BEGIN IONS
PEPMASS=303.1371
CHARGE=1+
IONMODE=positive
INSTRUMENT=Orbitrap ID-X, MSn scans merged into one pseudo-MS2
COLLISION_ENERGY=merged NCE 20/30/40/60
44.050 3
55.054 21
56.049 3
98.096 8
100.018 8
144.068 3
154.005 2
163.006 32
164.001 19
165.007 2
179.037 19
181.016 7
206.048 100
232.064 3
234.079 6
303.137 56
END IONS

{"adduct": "[M+H]+", "formula": "C16H19ClN4", "fragments": "234.079 C12H13ClN3+, 206.048 C10H9ClN3+, 163.006 C8H4ClN2+, 98.096 C6H12N+, 55.054 C4H7+", "smiles": "Clc1ccc2nc(N3CCN(C4CCC4)CC3)cnc2c1", "name": "6-chloro-2-(4-cyclobutylpiperazin-1-yl)quinoxaline"}
